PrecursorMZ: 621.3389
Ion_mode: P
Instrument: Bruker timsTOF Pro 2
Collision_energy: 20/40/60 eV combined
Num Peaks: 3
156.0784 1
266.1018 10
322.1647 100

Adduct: [2M+Na]+
Formula: C16H21N5O
Precursor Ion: C32H42N10NaO2+
Rdbe: 9
Groups: urea; benzene ring
Name: 1-(1-tert-butyl-1H-1,2,4-triazol-3-yl)-3-(1-phenylcyclopropyl)urea
Smiles: CC(C)(C)n1cnc(NC(=O)NC2(c3ccccc3)CC2)n1
